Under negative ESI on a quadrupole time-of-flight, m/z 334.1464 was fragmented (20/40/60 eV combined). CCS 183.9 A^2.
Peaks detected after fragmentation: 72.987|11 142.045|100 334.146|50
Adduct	[M-H]-
Formula	C14H21N7OS
Fragments	142.045 C5H8N3S-
Smiles	c1(CCC)nnc(NC(=O)NCc2nnc3n2CCCCC3)s1
